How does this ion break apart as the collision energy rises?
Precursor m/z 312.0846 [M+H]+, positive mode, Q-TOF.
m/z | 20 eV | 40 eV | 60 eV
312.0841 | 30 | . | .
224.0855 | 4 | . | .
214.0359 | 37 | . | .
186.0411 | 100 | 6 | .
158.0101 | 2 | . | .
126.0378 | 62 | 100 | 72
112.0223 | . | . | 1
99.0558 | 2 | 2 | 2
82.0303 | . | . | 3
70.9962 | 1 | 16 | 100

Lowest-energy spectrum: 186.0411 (C8H12NS2+) on top. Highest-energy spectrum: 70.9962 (C3H3S+) on top.
Assigned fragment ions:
214.0359 C9H12NOS2+; 186.0411 C8H12NS2+; 126.0378 C6H8NS+; 70.9962 C3H3S+
Which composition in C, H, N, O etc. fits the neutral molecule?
C13H17N3O2S2
What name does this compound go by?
2-{[(2-ethyl-1,3-thiazol-4-yl)methyl]sulfanyl}-N-(3-methyl-1,2-oxazol-5-yl)propanamide
In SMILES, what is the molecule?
CCc1nc(CSC(C)C(=O)Nc2cc(C)no2)cs1
